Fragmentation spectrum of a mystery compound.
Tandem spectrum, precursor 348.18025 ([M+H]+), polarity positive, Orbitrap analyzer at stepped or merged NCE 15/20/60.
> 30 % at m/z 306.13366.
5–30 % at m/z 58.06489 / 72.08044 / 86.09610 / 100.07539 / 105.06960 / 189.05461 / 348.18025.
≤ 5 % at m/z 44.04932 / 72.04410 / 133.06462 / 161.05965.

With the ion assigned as [M+H]+, the free molecule has mass 348.18025 - 1.0073 = 347.1730.
Formula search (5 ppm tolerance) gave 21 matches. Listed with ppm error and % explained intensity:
C17H27F2NO2S -0.2 ppm, 97%
C9H23F2N7O5 +0.3 ppm, 90%
C19H25NO5 -0.9 ppm, 100%
C12H25N7O3S -2.8 ppm, 89%
Coverage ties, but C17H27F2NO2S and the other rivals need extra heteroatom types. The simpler C19H25NO5 is right (-0.9 ppm; RDBE 8).
Main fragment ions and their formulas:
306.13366 C16H20NO5+, loss of propene (C3H6)
189.05461 C11H9O3+, loss of C8H17NO2
161.05965 C10H9O2+, loss of C9H17NO3
133.06462 C9H9O+, loss of C10H17NO4
105.06960 C8H9+, loss of C11H17NO5
100.07539 C5H10NO+, loss of C14H16O4
86.09610 C5H12N+, loss of C14H14O5
72.08044 C4H10N+, loss of C15H16O5
58.06489 C3H8N+, loss of C16H18O5
Fragmentation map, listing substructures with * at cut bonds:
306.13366 *OC(=O)c1c(C)oc2ccc(OCC(=O)N(CC)CC)cc12
161.05965 *COc1ccc2oc(C)c(*)c2c1
133.06462 *c1ccc2oc(C)c(*)c2c1
100.07539 *C(=O)N(CC)CC
Candidate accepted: CCN(CC)C(=O)COc1ccc2oc(C)c(C(=O)OC(C)C)c2c1, C19H25NO5.
